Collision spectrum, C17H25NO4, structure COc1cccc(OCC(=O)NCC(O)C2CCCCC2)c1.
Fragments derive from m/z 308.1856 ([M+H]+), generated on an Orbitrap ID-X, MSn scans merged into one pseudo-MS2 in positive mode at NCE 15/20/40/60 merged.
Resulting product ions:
42.034 90 C2H4N+
55.054 45 C4H7+
67.054 466 C5H7+
77.038 99 C6H5+
81.070 49 C6H9+
92.026 94 C6H4O+
95.049 51 C6H7O+
107.049 48 C7H7O+
109.065 146 C7H9O+
109.101 219 C8H13+
125.060 294 C7H9O2+
126.128 93 C8H16N+
137.060 289 C8H9O2+
138.128 48 C9H16N+
165.055 260 C9H9O3+
182.081 442 C9H12NO3+
194.081 265 C10H12NO3+
290.175 999 C17H24NO3+
308.185 190 C17H26NO4+
